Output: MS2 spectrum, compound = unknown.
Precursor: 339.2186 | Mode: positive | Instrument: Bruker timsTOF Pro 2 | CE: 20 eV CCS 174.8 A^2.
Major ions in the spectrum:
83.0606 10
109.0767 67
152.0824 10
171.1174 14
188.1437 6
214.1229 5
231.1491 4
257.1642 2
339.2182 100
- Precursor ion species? [M+H]+
- Computed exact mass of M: 338.2107
- Formula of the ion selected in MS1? C20H27N4O+
- What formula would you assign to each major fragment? 188.1437 C13H18N+, 171.1174 C13H15+, 152.0824 C7H10N3O+, 109.0767 C6H9N2+, 83.0606 C4H7N2+
- Annotate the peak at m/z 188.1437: C13H18N+
- Assign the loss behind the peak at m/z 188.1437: C7H9N3O
- Neutral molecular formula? C20H26N4O
- Index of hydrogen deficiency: 10
- What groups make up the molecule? urea, benzene ring, pyrazole
- Tentative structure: N(CC1CC12CCCc1ccccc12)C(=O)NC(C)c1cnn(C)c1
